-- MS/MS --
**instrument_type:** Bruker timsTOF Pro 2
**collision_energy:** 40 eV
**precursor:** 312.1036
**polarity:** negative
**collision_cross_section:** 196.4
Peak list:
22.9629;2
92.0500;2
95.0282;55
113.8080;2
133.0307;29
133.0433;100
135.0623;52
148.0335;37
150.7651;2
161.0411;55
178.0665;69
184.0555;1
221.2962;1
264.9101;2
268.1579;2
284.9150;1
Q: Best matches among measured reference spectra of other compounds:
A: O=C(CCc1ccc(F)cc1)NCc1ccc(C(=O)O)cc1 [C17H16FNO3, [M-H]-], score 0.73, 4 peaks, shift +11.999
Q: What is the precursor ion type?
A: [M-H]-
Q: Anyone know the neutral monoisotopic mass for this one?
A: 313.1114
Q: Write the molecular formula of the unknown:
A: C18H16FNO3
Q: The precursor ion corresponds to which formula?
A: C18H15FNO3-
Q: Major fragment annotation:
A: 161.0411 C10H6FO-; 148.0335 C9H5FO-; 135.0623 C9H8F-
Q: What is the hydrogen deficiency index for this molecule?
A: 11
Q: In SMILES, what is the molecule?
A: O=C(O)c1cccc(CNC(=O)C2CC2c2ccc(F)cc2)c1
Q: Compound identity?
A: 3-({[2-(4-fluorophenyl)cyclopropyl]formamido}methyl)benzoic acid
